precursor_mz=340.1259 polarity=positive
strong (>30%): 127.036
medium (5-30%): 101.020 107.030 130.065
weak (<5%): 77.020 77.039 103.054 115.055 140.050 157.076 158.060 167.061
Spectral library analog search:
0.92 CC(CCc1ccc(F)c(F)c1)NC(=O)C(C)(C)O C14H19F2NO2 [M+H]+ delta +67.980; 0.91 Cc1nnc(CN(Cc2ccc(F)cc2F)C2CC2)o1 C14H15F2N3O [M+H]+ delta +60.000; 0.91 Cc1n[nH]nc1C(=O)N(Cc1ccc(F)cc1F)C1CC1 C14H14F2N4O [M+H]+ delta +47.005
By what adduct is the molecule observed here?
[M+H]+
Monoisotopic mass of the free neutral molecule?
339.1183
Deduce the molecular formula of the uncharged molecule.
C19H15F2N3O
Interpreted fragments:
130.065 C9H8N+; 127.036 C7H5F2+; 107.030 C7H4F+
Structure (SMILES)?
N#CC1CN(Cc2cccc(F)c2F)CC12C(=O)Nc1ccccc12
MS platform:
Bruker timsTOF Pro 2
CE:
60 eV
Collision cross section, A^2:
176.5
